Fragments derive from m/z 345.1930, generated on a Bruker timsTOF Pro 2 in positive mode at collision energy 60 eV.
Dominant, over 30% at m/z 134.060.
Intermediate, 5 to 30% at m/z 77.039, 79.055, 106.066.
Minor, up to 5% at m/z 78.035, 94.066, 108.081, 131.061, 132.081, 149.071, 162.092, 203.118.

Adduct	[M+H]+
Formula	C18H24N4O3
Smiles	Cn1cc(OC2COCC2NC(=O)c2ccn(C)c2C2CCC2)cn1
